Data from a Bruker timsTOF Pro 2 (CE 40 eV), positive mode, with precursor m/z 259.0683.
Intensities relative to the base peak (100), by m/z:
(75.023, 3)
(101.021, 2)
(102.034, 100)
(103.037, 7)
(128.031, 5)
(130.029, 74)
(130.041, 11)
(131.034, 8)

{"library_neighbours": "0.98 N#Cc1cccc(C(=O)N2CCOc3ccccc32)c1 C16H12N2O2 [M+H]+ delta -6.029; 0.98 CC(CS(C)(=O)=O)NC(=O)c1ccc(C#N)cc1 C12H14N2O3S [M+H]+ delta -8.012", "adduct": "[M+H]+", "neutral_mass": "258.0605", "formula": "C14H8F2N2O", "fragments": "130.029 C8H4NO+, 128.031 C6H4F2N+, 102.034 C7H4N+, 75.023 C6H3+", "smiles": "c1cc(F)cc(F)c1NC(=O)c1cccc(C#N)c1"}
